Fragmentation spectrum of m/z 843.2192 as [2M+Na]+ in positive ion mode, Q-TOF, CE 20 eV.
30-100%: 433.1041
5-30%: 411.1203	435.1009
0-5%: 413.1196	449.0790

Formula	C21H19ClN4O3
